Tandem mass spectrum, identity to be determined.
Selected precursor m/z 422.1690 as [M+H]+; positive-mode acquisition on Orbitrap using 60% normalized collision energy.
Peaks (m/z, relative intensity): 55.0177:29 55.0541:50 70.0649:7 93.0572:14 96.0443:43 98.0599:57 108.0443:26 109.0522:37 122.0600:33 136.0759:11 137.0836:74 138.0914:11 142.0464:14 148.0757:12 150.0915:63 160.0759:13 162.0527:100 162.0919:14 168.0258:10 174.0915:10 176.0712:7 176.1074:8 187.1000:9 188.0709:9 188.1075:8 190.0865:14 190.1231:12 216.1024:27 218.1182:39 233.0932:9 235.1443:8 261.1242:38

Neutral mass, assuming [M+H]+: 422.1690 - 1.0073 = 421.1617 Da.
Taking C21H22F3N3O3 from the 79 candidates at 5 ppm (+0.9 ppm error, RDBE 11).
The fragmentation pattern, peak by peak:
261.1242 C14H17N2O3+, loss of C7H6F3N
162.0527 C7H7F3N+, loss of C14H16N2O3
150.0915 C9H12NO+, loss of C12H11F3N2O2
137.0836 C8H11NO+, loss of C13H12F3N2O2
122.0600 C7H8NO+, loss of C14H15F3N2O2
109.0522 C6H7NO+, loss of C15H16F3N2O2
98.0599 C5H8NO+, loss of C16H15F3N2O2
96.0443 C5H6NO+, loss of C16H17F3N2O2
55.0541 C4H7+, loss of C17H16F3N3O3
Hence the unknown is N1(c2ccc(OCC)cc2)CC(CNC(=O)Nc2ccc(C(F)(F)F)cc2)CC1=O, corresponding to C21H22F3N3O3.
